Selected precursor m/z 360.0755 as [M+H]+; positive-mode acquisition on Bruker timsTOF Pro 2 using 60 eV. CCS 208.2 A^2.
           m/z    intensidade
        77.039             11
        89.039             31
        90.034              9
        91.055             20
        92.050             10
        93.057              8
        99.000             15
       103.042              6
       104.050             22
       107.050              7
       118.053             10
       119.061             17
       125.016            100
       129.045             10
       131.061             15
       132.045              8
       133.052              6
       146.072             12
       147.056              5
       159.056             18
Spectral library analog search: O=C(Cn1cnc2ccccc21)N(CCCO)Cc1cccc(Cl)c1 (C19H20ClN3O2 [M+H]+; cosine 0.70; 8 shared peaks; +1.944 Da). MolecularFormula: C17H14ClN3O4. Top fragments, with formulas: 125.016 C7H6Cl+, 119.061 C7H7N2+, 104.050 C7H6N+, 91.055 C7H7+, 89.039 C7H5+. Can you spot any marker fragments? 125.016 = chlorobenzyl, 77.039 = phenyl. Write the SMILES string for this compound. Cc1c(Cl)cccc1OCC(=O)Nc1cccc(-c2noc(=O)[nH]2)c1.
